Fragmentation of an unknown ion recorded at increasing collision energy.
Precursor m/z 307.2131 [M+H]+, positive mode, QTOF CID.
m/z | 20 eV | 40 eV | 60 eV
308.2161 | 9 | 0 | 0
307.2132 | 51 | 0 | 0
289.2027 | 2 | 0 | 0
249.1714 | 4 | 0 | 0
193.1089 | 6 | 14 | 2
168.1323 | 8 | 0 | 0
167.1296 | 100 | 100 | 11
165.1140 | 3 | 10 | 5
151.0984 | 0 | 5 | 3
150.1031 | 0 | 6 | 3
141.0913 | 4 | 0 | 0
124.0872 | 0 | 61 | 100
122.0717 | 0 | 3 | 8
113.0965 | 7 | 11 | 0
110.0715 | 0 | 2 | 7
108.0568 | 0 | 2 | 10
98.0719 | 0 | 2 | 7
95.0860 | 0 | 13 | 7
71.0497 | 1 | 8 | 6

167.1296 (C8H15N4+) dominates at low energy and 124.0872 (C6H10N3+) at high energy.
{"formula": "C16H26N4O2", "smiles": "CCC1OCCCC1C(=O)N1CCN(c2cc(C)[nH]n2)CC1"}
